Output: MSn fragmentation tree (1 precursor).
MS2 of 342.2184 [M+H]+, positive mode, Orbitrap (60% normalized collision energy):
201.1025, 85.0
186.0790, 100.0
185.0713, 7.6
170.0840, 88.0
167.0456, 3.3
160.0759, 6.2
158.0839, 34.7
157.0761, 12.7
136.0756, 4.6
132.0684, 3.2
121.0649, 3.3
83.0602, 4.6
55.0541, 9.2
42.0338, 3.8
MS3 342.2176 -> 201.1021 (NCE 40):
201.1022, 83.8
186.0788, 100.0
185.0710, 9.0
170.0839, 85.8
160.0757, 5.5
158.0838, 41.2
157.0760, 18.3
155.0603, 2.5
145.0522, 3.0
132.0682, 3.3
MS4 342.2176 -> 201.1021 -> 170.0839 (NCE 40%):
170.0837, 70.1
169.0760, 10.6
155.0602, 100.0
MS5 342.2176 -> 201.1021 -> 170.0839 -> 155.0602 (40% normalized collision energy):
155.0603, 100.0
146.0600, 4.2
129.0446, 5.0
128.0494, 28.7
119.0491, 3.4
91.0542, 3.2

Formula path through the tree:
C20H28N3O2+ -(C8H15NO)-> C12H13N2O+ -(CH3O)-> C11H10N2+ -(CH3)-> C10H7N2+
Neutral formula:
C20H27N3O2
Putative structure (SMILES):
COc1ccc(C(NC(=O)C2CCCCCC2)c2nccn2C)cc1
